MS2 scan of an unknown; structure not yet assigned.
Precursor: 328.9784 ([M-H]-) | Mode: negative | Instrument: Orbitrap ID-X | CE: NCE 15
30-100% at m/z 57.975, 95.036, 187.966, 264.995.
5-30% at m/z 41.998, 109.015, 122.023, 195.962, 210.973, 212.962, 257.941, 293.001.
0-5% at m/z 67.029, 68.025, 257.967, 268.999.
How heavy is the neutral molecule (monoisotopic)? 329.9857
Best-matching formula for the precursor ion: C10H7Cl2N6OS-
Q: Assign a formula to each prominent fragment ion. 293.001 C10H6ClN6OS-, 68.025 C2H2N3-, 57.975 CNS-, 41.998 CNO-
What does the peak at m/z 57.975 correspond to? CNS-
Losses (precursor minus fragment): ClH (hydrogen chloride) to 293.001
Which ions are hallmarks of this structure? 41.998 = cyanate
Formula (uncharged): C10H8Cl2N6OS
How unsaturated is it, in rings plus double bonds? 9
Detected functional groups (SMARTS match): amide, aniline nitrogen, benzene ring, aryl chloride
Predicted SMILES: Cn1nnc(NC(=S)NC(=O)c2cc(Cl)ccc2Cl)n1
